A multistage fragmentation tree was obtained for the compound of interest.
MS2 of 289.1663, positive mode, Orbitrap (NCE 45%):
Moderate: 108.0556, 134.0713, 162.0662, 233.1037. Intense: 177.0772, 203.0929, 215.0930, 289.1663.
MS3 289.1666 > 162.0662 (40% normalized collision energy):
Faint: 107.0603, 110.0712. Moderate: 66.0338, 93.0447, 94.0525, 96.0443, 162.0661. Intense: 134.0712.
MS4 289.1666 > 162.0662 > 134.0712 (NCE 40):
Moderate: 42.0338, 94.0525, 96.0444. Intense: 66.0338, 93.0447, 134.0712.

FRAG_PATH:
C15H21N4O2+ -(C7H13NO)-> C8H8N3O+ -(CO)-> C7H8N3+
ADDUCT: [M+H]+
FORMULA: C15H20N4O2
SMILES: Cc1nnc2ccc(C(=O)NC3CCOC(C)(C)C3)cn12
